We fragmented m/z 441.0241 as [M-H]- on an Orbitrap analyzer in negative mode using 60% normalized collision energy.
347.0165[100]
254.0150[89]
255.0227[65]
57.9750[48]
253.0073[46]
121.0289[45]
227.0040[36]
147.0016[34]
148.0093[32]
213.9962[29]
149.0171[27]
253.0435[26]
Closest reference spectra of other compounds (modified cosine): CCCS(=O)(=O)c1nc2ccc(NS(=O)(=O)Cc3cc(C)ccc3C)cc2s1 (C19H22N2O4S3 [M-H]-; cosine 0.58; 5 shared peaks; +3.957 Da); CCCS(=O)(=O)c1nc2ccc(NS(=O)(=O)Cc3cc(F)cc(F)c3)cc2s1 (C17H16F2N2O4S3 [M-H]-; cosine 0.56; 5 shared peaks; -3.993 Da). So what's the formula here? C17H18N2O6S3. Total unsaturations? 10. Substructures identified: sulfone, methoxy, aniline nitrogen, sulfonamide, benzene ring, thiazole. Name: N-[2-(ETHANESULFONYL)-1,3-BENZOTHIAZOL-6-YL]-2,5-DIMETHOXYBENZENE-1-SULFONAMIDE. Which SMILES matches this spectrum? CCS(=O)(=O)c1nc2ccc(NS(=O)(=O)c3cc(OC)ccc3OC)cc2s1.
